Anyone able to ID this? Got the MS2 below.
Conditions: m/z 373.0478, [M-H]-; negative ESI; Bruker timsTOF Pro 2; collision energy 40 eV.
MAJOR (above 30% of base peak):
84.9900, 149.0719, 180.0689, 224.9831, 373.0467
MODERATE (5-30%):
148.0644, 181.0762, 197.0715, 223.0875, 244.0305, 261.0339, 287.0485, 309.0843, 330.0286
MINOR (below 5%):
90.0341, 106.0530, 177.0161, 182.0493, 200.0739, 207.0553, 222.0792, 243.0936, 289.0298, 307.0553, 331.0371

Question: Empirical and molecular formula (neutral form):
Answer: C15H13F3N2O4S
Question: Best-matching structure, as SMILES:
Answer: CC(=O)Nc1ccc(NS(=O)(=O)c2cccc(OC(F)(F)F)c2)cc1
Question: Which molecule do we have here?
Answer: N-{4-[3-(trifluoromethoxy)benzenesulfonamido]phenyl}acetamide
